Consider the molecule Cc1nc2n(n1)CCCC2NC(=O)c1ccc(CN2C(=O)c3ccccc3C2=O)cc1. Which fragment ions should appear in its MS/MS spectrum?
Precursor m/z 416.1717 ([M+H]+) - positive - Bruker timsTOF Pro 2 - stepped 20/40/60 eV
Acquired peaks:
68.050  3 "C4H6N+" / 89.039  4 "C7H5+" / 102.035  3 "C7H4N+" / 130.030  40 "C8H4NO+" / 133.030  6 "C8H5O2+" / 136.088  41 "C7H10N3+" / 160.040  4 "C9H6NO2+" / 180.082  2 "C13H10N+" / 208.076  3 "C14H10NO+" / 236.071  27 "C15H10NO2+" / 264.066  100 "C16H10NO3+" / 416.173  94 "C23H22N5O3+"
CCS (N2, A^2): 211.3
